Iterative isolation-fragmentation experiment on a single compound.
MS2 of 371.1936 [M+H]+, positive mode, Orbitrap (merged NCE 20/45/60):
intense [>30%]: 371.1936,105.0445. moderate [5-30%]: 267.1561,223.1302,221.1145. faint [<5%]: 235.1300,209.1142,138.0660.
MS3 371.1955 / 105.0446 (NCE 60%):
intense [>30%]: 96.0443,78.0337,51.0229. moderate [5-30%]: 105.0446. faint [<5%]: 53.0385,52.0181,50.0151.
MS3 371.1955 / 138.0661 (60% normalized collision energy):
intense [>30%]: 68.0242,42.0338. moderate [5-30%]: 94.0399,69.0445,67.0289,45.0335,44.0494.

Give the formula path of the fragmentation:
C17H23N8O2+, minus C11H18N6O2 gives C6H5N2+
- Formula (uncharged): C17H22N8O2
- Which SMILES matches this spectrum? C(=NNc1nc(N2CCOCC2)nc(N2CCOCC2)n1)c1ccccn1
